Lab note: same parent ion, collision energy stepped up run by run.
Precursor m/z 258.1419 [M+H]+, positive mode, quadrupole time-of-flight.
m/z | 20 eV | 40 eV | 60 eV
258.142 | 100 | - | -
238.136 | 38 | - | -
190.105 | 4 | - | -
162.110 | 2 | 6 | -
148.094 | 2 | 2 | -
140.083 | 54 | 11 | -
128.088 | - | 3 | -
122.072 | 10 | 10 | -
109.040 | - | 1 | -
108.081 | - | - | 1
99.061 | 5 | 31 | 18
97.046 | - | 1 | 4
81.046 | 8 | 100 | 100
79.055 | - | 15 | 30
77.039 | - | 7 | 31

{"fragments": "238.136 C12H17FN3O+; 140.083 C6H10N3O+; 99.061 C6H8F+", "formula": "C12H17F2N3O", "smiles": "CN(C(=O)Cn1cccn1)C1CCC(F)(F)CC1", "name": "N-(4,4-difluorocyclohexyl)-N-methyl-2-(1H-pyrazol-1-yl)acetamide"}
